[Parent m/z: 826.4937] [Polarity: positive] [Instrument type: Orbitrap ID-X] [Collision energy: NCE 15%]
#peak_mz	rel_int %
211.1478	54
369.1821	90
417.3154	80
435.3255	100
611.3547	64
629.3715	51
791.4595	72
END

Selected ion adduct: [M+NH4]+. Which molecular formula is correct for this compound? C43H68O14. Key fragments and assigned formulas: 791.4595 C43H67O13+; 435.3255 C30H43O2+; 211.1478 C16H19+. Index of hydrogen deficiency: 10. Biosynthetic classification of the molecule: Terpenoids / Triterpenoids / Oleanane triterpenoids. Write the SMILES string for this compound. CCC(C)C(=O)OC1C(O)C2(COC(C)=O)C(O)CC3(C)C(=CCC4C5(C)CCC(OC6OC(C(=O)O)C(O)C(O)C6O)C(C)(CO)C5CCC43C)C2CC1(C)C. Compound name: Gymnemic acid II. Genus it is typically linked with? Gymnema.
